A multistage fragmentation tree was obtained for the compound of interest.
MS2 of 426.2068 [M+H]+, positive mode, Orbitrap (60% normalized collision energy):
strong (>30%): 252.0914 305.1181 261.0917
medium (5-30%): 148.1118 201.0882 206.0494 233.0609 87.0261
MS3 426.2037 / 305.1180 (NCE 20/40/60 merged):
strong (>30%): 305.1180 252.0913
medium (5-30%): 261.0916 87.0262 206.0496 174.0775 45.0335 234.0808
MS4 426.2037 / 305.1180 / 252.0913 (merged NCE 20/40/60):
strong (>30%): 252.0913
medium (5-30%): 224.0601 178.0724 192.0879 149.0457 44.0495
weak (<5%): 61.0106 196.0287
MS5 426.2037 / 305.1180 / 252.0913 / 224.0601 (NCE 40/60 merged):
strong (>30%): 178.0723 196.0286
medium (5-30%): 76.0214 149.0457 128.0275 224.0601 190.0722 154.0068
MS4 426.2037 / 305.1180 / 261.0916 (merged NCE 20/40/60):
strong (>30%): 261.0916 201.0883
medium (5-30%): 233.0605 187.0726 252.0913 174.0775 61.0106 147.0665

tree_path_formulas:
C21H28N7OS+, minus C8H11N gives C13H17N6OS+, minus C3H3N gives C10H14N5OS+, minus C2H4 gives C8H10N5OS+
C21H28N7OS+, minus C8H11N gives C13H17N6OS+, minus C2H4O gives C11H13N6S+
Formula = C21H27N7OS
Name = N-{2-[ETHYL(PHENYL)AMINO]ETHYL}-1-METHYL-4-(THIOMORPHOLIN-4-YL)-1H-PYRAZOLO[3,4-D]PYRIMIDINE-6-CARBOXAMIDE
Smiles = CCN(CCNC(=O)c1nc(N2CCSCC2)c2cnn(C)c2n1)c1ccccc1
